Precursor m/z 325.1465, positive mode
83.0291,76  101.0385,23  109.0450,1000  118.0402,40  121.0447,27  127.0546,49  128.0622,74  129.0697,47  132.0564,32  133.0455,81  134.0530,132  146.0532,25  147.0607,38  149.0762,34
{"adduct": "[M+H]+", "neutral_mass": "324.1386", "formula": "C18H17FN4O", "precursor_ion": "C18H18FN4O+", "groups": "amide; benzene ring; imidazole; aryl fluoride", "smiles": "CN(C(=O)c1nccn2ccnc12)C(c1ccc(F)cc1)C1CC1", "name": "N-[cyclopropyl(4-fluorophenyl)methyl]-N-methylimidazo[1,2-a]pyrazine-8-carboxamide", "instrument": "Bruker timsTOF Pro 2", "collision_energy": "60 eV", "ccs": "170.1"}
